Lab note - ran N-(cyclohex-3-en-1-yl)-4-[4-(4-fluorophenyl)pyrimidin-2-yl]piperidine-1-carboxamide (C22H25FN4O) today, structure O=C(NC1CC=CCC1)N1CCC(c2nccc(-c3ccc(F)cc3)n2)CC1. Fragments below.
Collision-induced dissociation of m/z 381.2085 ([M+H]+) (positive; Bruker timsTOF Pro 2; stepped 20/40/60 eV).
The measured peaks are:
121.0453 4
175.0670 2 C10H8FN2+
201.0824 4 C12H10FN2+
212.0752 19 C13H9FN2+
213.0825 20 C13H10FN2+
215.0985 6 C13H12FN2+
225.0830 17 C14H10FN2+
226.0906 21 C14H11FN2+
239.0986 5 C15H12FN2+
241.1142 82 C15H14FN2+
255.0926 2 C15H12FN2O+
256.1248 10 C15H15FN3+
258.1406 48 C15H17FN3+
284.1198 100 C16H15FN3O+
381.2088 32 C22H26FN4O+
